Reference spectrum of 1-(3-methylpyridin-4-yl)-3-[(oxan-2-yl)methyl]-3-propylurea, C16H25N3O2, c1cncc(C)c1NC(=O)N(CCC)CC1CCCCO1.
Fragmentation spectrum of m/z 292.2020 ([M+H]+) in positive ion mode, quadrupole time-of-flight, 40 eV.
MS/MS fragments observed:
79.0547 5 C6H7+
81.0705 5 C6H9+
88.0760 10 C4H10NO+
97.0652 40 C6H9O+
110.0606 3 C6H8NO+
113.0843 4 C6H11NO+
116.0710 3
135.0557 100 C7H7N2O+
140.1442 4 C9H18N+
156.1386 15 C9H18NO+
158.1544 15 C9H20NO+
184.1339 5 C10H18NO2+
